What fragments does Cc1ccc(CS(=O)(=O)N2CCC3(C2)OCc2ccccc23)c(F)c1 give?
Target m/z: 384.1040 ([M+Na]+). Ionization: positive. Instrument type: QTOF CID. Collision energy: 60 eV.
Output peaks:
peak	质荷比	相对强度
1	123.0608	100.0
2	103.0551	30.2
3	103.0507	14.1
4	77.0412	10.3
5	133.0650	5.6
6	77.0368	5.1
7	83.0305	4.7
8	167.0734	4.1
9	109.1003	3.1
10	121.0441	2.5
Collision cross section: 189.6
